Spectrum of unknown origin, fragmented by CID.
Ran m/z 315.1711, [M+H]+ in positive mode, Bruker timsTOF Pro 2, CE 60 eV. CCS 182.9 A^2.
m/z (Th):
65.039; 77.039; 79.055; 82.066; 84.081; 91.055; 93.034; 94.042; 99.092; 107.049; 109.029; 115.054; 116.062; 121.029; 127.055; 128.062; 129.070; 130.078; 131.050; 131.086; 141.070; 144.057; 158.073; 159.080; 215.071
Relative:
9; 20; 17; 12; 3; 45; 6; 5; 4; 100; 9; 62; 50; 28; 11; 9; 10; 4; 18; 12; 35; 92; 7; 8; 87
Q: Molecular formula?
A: C18H22N2O3
Q: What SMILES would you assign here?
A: Cc1oc(C(=O)N2CCCC(N)C2)cc1COc1ccccc1
Q: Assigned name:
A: 1-[5-methyl-4-(phenoxymethyl)furan-2-carbonyl]piperidin-3-amine
